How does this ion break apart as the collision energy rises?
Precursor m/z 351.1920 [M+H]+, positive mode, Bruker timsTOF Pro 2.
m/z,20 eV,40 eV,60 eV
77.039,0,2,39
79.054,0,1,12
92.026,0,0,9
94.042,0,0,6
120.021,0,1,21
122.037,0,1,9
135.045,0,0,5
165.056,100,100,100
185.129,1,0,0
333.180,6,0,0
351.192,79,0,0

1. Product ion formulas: 165.056 C9H9O3+, 120.021 C7H4O2+, 79.054 C6H7+, 77.039 C6H5+
2. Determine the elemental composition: C18H26N2O5
3. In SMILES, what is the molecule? C(C(=O)N(C)C)C1(O)CCCN(Cc2cc(OC)c3c(c2)OCO3)C1
